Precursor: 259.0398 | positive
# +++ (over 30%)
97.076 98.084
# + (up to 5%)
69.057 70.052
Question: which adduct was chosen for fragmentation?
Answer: [M+H]+
Question: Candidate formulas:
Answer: C11H12Cl2N2O (-0.6 ppm), C6H9ClF2N4O3 (-2.3 ppm), C8H8FN4O3P (+2.8 ppm); 21 CHNOPSFCl formulas within 5 ppm
Question: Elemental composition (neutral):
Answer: C11H12Cl2N2O
Question: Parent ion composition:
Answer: C11H13Cl2N2O+
Question: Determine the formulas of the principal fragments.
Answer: 98.084 C5H10N2+; 97.076 C5H9N2+; 70.052 C3H6N2+; 69.057 C4H7N+
Question: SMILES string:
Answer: CC(Oc1c(Cl)cccc1Cl)C1=NCCN1
Question: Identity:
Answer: Lofexidine
Question: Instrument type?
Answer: Orbitrap ID-X
Question: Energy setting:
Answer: NCE 60
